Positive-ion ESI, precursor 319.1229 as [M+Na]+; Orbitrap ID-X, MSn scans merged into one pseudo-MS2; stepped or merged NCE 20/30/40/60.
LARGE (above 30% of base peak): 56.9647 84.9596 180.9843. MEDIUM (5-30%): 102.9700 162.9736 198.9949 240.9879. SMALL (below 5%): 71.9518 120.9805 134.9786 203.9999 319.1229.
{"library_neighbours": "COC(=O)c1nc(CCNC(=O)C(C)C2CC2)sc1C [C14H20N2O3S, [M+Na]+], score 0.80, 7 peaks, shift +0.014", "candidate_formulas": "C15H18F2N2O2 (+0.2 ppm), C8H18F2N8S (-2.2 ppm), C10H19ClF2N6 (+3.0 ppm); 15 CHNOPSFCl formulas within 5 ppm", "formula": "C15H18F2N2O2", "smiles": "O=C(CCc1cccc(F)c1F)NC1CCCCNC1=O"}
